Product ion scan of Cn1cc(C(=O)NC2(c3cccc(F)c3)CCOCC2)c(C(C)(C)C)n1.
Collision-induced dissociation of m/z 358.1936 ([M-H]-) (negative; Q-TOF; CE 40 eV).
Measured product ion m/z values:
95.0300 (21, C6H4F-), 137.1080 (13, C8H13N2-), 137.1118 (9), 217.1231 (10), 220.0784 (15, C12H11FNO2-), 220.0841 (5), 232.1464 (100), 298.1373 (4, C17H17FN3O-), 300.1482 (3), 300.1524 (14, C17H19FN3O-), 358.1935 (53, C20H25FN3O2-)
CCS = 190.7
